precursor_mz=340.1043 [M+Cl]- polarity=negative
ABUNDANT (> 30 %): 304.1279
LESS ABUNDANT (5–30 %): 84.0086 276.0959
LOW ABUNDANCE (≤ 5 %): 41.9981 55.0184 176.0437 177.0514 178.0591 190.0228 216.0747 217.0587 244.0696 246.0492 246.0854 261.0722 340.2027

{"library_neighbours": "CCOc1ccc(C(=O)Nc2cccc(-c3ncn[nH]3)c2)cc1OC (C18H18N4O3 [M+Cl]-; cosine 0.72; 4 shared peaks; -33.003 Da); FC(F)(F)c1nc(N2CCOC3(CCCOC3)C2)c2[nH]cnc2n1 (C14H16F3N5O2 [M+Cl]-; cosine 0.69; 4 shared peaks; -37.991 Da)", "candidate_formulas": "C13H18F3N3O2 (-0.7 ppm), C18H21ClFN (+0.8 ppm), C8H19ClF3N7 (+2.1 ppm), C16H20FN3S (-4.3 ppm); 11 CHNOPSFCl formulas within 5 ppm", "formula": "C13H18F3N3O2", "precursor_ion": "C13H18ClF3N3O2-", "fragments": "304.1279 C13H17F3N3O2-, 276.0959 C11H13F3N3O2-, 178.0591 C6H7F3N3-", "neutral_losses": "ClH (hydrogen chloride) to 304.1279", "rdbe": "5", "groups": "amide; methoxy; pyrazole; trifluoromethyl", "smiles": "COCC1(C(=O)Nc2c(C)c(C(F)(F)F)nn2C)CCC1", "instrument": "Orbitrap ID-X", "collision_energy": "stepped or merged NCE 15/20/60"}
